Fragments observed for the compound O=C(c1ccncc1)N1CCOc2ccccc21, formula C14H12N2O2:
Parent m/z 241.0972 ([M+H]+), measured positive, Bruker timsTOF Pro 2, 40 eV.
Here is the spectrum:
78.0342 8
79.0421 100
106.0296 5
106.0661 3
120.0454 8
134.0605 4
135.0687 12
183.0921 13
185.0720 2
